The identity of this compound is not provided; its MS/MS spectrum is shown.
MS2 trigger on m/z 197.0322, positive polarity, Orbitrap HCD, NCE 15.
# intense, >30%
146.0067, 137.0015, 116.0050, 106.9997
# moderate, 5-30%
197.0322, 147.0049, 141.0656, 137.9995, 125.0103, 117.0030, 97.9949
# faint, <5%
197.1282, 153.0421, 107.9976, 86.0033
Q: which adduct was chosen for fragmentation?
[M+Na]+
Determine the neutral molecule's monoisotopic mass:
174.0429
Precursor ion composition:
C9H6N2NaO2+
Which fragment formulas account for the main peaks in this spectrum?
153.0421 C8H6N2Na+
m/z 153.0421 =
C8H6N2Na+
Annotated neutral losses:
CO2 (carbon dioxide) to 153.0421
Suggest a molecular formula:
C9H6N2O2
Rings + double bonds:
8
Structural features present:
carboxylic acid, pyridine
Annotated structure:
O=C(O)c1ccc2cccnc2n1
